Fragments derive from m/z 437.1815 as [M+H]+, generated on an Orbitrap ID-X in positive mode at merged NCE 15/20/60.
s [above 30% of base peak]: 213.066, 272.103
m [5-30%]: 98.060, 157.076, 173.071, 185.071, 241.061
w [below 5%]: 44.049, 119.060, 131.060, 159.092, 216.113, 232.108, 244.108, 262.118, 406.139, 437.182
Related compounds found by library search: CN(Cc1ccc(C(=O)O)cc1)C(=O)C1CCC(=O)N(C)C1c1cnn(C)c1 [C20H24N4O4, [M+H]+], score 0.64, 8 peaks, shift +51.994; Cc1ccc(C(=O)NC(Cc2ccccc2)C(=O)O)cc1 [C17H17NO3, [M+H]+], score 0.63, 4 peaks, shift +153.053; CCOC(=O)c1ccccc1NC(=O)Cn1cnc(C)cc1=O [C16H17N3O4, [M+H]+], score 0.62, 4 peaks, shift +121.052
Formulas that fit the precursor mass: C14H34FN4O4PS2 (-0.2 ppm), C23H24N4O5 (-1.0 ppm), C18H33ClN4O2S2 (+2.0 ppm); 95 CHNOPSFCl formulas within 5 ppm
Which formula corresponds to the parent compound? C23H24N4O5
Give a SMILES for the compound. CCOC(=O)c1cccc(NC(=O)Cn2c(=O)c(CCC(=O)NC)nc3ccccc32)c1
Record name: ETHYL 3-(2-{3-[2-(METHYLCARBAMOYL)ETHYL]-2-OXO-1,2-DIHYDROQUINOXALIN-1-YL}ACETAMIDO)BENZOATE
